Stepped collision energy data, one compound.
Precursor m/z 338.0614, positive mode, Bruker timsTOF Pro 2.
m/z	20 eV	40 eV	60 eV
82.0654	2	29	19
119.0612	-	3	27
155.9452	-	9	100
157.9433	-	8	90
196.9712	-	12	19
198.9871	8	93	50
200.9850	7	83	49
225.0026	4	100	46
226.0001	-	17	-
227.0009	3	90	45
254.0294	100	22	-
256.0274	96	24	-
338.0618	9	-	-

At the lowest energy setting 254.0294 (C10H13BrN3+) is the base peak; at the highest, 155.9452 (C5H3BrN+) is.
1. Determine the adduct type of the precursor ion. [M+H]+
2. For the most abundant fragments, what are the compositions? 254.0294 C10H13BrN3+; 226.0001 C8H9BrN3+; 225.0026 C9H10BrN2+; 198.9871 C7H8BrN2+; 196.9712 C7H6BrN2+; 155.9452 C5H3BrN+; 119.0612 C7H7N2+; 82.0654 C5H8N+
3. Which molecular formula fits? C13H16BrN5O
4. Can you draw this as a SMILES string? Cc1noc(CN2CCN(c3ccc(Br)cn3)CC2)n1
